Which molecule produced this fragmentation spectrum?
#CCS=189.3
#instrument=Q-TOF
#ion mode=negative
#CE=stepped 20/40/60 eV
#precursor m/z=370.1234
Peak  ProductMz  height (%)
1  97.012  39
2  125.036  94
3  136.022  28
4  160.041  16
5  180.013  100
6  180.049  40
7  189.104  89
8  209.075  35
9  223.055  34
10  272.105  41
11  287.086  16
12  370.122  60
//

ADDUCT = [M-H]-
FORMULA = C19H21N3O3S
NAME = N-[2-(4-benzoylpiperazin-1-yl)-2-oxoethyl]-5-methylthiophene-2-carboxamide
SMILES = Cc1ccc(C(=O)NCC(=O)N2CCN(C(=O)c3ccccc3)CC2)s1
